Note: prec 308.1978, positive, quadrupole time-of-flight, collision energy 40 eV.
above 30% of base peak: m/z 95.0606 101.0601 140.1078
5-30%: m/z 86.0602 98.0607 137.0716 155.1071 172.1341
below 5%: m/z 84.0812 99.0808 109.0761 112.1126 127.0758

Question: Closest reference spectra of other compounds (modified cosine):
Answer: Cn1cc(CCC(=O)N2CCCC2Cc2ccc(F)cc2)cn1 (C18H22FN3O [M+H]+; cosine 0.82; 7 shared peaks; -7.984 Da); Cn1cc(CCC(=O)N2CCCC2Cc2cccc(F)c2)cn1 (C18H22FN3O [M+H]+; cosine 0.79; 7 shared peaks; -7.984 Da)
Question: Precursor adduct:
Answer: [M+H]+
Question: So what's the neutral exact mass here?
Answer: 307.1896
Question: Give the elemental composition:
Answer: C16H25N3O3
Question: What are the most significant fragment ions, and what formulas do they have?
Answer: 172.1341 C9H18NO2+, 155.1071 C9H15O2+, 140.1078 C8H14NO+, 137.0716 C7H9N2O+, 101.0601 C5H9O2+, 98.0607 C5H8NO+, 95.0606 C5H7N2+, 86.0602 C4H8NO+
Question: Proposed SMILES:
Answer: COC(=O)C1CCN(C(=O)CCc2cnn(C)c2)C1C(C)C
